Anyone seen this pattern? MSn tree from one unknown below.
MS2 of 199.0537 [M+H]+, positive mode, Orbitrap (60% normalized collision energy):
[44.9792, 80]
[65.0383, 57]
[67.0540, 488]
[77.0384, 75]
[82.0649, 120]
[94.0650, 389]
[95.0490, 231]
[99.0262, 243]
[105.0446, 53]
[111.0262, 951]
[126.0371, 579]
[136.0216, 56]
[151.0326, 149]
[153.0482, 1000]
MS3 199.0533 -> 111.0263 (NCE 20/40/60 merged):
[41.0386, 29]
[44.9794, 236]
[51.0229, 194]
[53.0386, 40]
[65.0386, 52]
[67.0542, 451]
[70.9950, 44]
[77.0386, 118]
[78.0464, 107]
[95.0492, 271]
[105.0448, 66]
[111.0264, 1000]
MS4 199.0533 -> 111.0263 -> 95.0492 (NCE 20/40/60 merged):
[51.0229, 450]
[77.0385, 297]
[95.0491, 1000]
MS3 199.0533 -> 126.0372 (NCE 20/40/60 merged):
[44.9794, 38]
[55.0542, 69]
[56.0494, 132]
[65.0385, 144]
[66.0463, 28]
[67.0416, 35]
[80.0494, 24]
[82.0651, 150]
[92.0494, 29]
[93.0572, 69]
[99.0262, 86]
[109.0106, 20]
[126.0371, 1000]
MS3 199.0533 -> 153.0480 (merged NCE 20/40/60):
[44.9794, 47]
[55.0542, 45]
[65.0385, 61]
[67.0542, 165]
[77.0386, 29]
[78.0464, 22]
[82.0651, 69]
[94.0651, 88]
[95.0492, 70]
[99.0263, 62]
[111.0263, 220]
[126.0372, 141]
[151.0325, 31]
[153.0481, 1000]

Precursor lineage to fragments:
C8H11N2O2S+ -(C2H3NO2)-> C6H8NS+
C8H11N2O2S+ -(CH2O2)-> C7H9N2S+
MolecularFormula: C8H10N2O2S. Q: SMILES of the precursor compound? Nc1nc2c(s1)CCCC2C(=O)O.
